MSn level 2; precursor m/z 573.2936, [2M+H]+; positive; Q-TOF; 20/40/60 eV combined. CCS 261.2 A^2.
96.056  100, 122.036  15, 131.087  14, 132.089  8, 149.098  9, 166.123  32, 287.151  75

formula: C15H18N4O2
fragments: 287.151 C15H19N4O2+, 166.123 C10H16NO+, 96.056 C4H6N3+
smiles: O=C(Nc1ccnnc1)NC(CCCO)c1ccccc1
